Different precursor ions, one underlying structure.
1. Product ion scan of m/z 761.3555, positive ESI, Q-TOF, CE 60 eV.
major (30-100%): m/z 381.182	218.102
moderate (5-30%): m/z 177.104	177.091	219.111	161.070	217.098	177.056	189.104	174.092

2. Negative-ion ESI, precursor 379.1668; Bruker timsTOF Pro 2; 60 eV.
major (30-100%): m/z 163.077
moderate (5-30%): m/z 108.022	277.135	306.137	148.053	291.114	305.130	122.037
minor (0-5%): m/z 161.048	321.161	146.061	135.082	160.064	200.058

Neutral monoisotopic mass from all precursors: 380.1741 from 761.3555 as [2M+H]+; 380.1741 from 379.1668 as [M-H]-.
FORMULA: C22H24N2O4
FRAGMENTS: from the [2M+H]+ precursor, 381.182 C22H25N2O4+, 219.111 C12H15N2O2+, 177.104 C10H13N2O+, 177.091 C11H13O2+, 161.070 C9H9N2O+
SMILES: O(CC(=O)Nc1ccc2c(c1)CCC(=O)N2C)c1cccc2c1OC(C)(C)C2
